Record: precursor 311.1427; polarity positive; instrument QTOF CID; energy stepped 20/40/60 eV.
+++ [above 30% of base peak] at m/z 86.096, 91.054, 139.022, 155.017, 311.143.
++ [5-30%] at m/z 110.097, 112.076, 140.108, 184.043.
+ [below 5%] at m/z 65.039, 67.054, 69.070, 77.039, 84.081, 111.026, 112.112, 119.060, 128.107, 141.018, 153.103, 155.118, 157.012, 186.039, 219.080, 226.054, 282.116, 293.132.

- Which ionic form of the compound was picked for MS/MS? [M+H]+
- What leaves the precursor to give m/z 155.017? C8H16N2O
- Provide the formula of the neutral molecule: C15H22N2O3S
- Connectivity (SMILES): Cc1ccc(S(=O)(=O)NCCC(=O)N2CCCCC2)cc1
